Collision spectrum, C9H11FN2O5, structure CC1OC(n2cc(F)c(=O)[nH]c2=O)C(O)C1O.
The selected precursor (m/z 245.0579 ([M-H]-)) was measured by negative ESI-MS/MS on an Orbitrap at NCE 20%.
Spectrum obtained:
<m_z>41.998 84.025 108.009 128.015 129.010 171.021 180.989 202.051 245.057</m_z>
<height>17 17 13 25 70 60 7 11 100</height>
<label>"CNO-" "" "C5H2NO2-" "C5H3FNO2-" "C4H2FN2O2-" "C6H4FN2O3-" "" "C8H9FNO4-" "C9H10FN2O5-"</label>
